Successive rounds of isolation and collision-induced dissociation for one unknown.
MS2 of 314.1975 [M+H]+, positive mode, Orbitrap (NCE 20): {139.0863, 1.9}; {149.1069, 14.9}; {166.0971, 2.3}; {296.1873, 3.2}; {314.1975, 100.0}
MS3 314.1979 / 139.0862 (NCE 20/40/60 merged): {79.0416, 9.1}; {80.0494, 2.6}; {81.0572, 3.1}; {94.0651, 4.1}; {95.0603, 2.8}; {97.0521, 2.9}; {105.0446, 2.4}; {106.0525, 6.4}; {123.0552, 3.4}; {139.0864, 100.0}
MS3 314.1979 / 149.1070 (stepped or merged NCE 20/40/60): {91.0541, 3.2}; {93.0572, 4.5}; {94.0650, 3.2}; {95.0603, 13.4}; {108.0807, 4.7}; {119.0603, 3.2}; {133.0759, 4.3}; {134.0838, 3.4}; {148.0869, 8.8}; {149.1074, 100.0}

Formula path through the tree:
C17H24N5O+, minus C8H11N3O gives C9H13N2+
Provide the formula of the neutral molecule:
C17H23N5O
Which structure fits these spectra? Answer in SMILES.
CN(C)c1ccnc(C(=O)N2CCCCC2c2ccnn2C)c1
